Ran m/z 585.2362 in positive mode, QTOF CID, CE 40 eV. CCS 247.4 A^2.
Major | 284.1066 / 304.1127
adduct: [2M+Na]+
formula: C15H17F2NO2
